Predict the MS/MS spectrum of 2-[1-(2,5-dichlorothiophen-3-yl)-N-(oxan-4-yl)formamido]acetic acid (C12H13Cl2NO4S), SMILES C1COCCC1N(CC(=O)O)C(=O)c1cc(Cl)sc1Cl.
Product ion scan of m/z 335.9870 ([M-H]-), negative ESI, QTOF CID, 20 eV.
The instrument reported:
#Ion m/z	rel. int.	Ion
114.9411	2	C4ClS-
184.0614	2	C8H10NO4-
214.9439	4	C7H2ClNO3S-
236.0388	7	C11H10NO3S-
256.0200	100	C11H11ClNO2S-
264.0324	16	C12H10NO4S-
300.0093	23	C12H11ClNO4S-
335.9853	41	C12H12Cl2NO4S-
